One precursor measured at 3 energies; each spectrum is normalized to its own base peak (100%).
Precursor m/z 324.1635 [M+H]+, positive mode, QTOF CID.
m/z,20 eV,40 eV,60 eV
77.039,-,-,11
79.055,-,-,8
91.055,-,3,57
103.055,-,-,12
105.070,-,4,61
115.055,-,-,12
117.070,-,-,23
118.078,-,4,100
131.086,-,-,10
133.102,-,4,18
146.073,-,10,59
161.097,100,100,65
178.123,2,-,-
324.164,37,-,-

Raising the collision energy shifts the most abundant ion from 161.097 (C11H13O+) to 118.078 (C9H10+).
Formula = C17H25NO3S
Smiles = CC(C)(C)c1ccc(C(=O)NCC2(CS(C)(=O)=O)CC2)cc1
